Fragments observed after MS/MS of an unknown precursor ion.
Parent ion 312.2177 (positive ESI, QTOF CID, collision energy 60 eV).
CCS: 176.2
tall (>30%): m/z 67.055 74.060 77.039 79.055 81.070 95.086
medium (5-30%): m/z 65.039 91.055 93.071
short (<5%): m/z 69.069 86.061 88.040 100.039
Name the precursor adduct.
[M+H]+
Give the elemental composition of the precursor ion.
C17H30NO4+
Single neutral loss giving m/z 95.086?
C10H19NO4
Chemical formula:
C17H29NO4
Double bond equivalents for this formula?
4
Notes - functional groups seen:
amide; alcohol
Elucidated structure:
O=C(C(O)C1CCCCC1)N1CCOC2(CCOCC2)CC1
